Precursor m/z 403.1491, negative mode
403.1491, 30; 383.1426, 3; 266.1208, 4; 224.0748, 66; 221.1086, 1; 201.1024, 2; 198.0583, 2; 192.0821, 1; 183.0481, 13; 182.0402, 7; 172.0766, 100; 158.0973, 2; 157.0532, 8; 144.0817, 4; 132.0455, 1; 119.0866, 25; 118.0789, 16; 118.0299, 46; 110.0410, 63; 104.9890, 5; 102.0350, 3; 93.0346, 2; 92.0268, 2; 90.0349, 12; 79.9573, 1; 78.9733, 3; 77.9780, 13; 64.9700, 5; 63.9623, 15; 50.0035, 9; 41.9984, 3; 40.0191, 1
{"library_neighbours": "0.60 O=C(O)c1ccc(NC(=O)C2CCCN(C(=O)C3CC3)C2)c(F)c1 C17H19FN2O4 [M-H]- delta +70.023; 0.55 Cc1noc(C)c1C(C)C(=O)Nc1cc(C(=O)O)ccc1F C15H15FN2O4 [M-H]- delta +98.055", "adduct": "[M-H]-", "candidate_formulas": "C18H23F3N2O5 (+1.2 ppm), C21H25FN2O3S (-1.5 ppm), C21H28ClF3S (+2.8 ppm), C21H23ClF2N4 (-3.8 ppm); 69 CHNOPSFCl formulas within 5 ppm", "formula": "C21H25FN2O3S", "fragments": "224.0748 C11H14NO2S-; 183.0481 C9H11O2S-; 172.0766 C11H10NO-; 119.0866 C9H11-; 118.0789 C9H10-; 118.0299 C7H4NO-; 110.0410 C6H5FN-; 63.9623 O2S-", "rdbe": "10", "smiles": "Cc1cc(C)c(S(=O)(=O)N2CCCC(C(=O)Nc3ccccc3F)C2)c(C)c1", "instrument": "Orbitrap ID-X, MSn scans merged into one pseudo-MS2", "collision_energy": "NCE 20/40/45/60 merged"}
